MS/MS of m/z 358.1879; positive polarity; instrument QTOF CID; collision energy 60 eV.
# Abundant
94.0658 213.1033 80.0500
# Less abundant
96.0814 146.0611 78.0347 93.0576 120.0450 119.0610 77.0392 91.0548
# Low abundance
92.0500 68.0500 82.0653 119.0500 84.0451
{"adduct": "[M+H]+", "neutral_mass": "357.1801", "formula": "C18H23N5O3", "groups": "methoxy; tertiary amine; nitrile; benzene ring; pyrrolidine", "smiles": "CCn1c(C2CC(OC)CN2CCOc2ccccc2C#N)n[nH]c1=O"}
